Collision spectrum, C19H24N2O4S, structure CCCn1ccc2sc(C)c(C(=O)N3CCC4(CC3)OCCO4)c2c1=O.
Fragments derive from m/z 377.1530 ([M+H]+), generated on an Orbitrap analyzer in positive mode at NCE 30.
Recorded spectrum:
377.1531: 9
263.0850: 56
252.0689: 72
251.0850: 74
234.0585: 100
127.0751: 8
83.0489: 66
